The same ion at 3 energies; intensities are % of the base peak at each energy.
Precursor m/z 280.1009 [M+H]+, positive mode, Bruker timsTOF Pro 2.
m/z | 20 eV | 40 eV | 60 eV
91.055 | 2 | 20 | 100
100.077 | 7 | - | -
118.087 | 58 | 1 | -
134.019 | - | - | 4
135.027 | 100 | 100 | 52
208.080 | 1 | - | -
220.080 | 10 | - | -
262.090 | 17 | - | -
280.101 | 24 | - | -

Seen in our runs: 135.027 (C8H7S+) tops the low-energy scan, 91.055 (C7H7+) tops the high-energy scan.
fragments	262.090 C14H16NO2S+; 135.027 C8H7S+; 118.087 C5H12NO2+; 91.055 C7H7+
formula	C14H17NO3S
smiles	c1ccc2c(c1)SCC2C(=O)N(CC)CCC(=O)O
